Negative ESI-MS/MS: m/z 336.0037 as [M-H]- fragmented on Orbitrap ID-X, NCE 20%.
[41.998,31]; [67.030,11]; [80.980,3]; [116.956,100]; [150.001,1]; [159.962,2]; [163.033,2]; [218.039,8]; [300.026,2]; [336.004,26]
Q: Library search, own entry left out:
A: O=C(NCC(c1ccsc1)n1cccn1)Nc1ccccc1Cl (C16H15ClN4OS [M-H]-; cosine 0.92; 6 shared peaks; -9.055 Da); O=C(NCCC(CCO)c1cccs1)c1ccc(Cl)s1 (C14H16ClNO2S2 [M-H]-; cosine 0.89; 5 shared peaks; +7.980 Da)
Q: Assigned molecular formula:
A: C14H12ClN3OS2
Q: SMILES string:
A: O=C(NCC(c1cccs1)n1cccn1)c1ccc(Cl)s1
